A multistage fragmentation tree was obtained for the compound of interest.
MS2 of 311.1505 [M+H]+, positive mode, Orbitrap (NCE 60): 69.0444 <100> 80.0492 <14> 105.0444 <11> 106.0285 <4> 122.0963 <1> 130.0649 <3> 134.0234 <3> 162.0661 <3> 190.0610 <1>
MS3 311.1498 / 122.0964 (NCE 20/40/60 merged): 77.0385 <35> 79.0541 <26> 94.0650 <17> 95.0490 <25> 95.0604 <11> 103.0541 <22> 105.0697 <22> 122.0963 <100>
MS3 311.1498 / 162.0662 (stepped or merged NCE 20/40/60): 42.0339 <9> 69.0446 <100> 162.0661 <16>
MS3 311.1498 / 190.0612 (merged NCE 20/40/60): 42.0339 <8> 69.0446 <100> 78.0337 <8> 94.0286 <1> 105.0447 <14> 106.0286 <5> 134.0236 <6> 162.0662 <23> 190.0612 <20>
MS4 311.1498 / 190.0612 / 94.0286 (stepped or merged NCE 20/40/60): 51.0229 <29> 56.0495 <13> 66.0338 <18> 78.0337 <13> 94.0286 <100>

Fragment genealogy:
C17H19N4O2+, minus C9H7N3O2 gives C8H12N+
C17H19N4O2+, minus C9H11NO gives C8H8N3O+
C17H19N4O2+, minus C8H11N gives C9H8N3O2+, minus C4H4N2O gives C5H4NO+
What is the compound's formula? C17H18N4O2. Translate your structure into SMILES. CCc1ccccc1NC(=O)c1cccn1Cc1noc(C)n1.
